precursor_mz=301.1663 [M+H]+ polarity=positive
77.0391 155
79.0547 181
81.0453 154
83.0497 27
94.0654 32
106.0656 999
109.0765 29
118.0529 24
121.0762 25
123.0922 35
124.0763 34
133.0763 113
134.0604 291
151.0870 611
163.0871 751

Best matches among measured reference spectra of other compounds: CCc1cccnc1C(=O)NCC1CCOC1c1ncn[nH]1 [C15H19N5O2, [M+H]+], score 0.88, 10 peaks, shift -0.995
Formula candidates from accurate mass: C16H20N4O2 (+1.3 ppm), C11H21ClN8 (+4.2 ppm), C9H25N4O5P (+9.2 ppm); 26 CHNOPSFCl formulas within 10 ppm
Deduce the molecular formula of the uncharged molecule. C16H20N4O2
Proposed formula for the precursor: C16H21N4O2+
Fragmentation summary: 163.0871 C9H11N2O+; 151.0870 C8H11N2O+; 106.0656 C7H8N+
Compound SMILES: Cc1ccc(C(=O)NCC2CCOC2c2cn[nH]c2)nc1C
Instrument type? Bruker timsTOF Pro 2
Energy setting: 20/40/60 eV combined
Collision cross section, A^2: 173.1
